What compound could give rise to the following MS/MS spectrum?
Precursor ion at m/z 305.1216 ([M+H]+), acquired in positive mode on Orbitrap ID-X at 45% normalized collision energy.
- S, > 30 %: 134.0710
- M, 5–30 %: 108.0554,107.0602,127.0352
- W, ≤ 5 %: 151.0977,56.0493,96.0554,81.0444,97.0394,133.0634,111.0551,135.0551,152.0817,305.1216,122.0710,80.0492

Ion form [M+H]+; neutral M computed as 305.1216 - 1.0073 = 304.1143.
22 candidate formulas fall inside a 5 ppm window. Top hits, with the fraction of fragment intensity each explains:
C10H12N10O2 -0.5 ppm, 100%
C15H14F2N4O +2.5 ppm, 100%
C9H16N6O6 +3.9 ppm, 100%
C15H14F2N4O and C10H12N10O2 explain the fragments about equally well. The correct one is C15H14F2N4O (+2.5 ppm, RDBE 10).
Given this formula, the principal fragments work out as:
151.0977 C7H11N4+, loss of C8H4F2O
134.0710 C7H8N3+, loss of C8H7F2NO
127.0352 C7H5F2+, loss of C8H10N4O
108.0554 C5H6N3+, loss of C10H9F2NO
107.0602 C6H7N2+, loss of C9H8F2N2O
56.0493 C3H6N+, loss of C12H9F2N3O
Pretty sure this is 2-(2,4-difluorophenyl)-N-[1-(pyrazin-2-yl)azetidin-3-yl]acetamide, C15H14F2N4O, SMILES O=C(Cc1ccc(F)cc1F)NC1CN(c2cnccn2)C1.
